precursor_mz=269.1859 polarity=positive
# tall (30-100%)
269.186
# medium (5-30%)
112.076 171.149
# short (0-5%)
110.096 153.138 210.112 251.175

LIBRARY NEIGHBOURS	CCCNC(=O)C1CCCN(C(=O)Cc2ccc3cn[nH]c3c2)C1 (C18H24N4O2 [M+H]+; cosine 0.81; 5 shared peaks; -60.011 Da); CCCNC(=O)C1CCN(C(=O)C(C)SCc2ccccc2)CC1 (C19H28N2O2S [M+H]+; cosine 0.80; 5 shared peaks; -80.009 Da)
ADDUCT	[M+H]+
NEUTRAL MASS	268.1787
FORMULA	C14H24N2O3
PRECURSOR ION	C14H25N2O3+
FRAGMENTS	171.149 C9H19N2O+, 112.076 C6H10NO+
GROUPS	amide, piperidine
SMILES	CCCNC(=O)C1CCN(C(=O)C2CCOC2)CC1
INSTRUMENT	Orbitrap ID-X
COLLISION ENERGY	NCE 20%
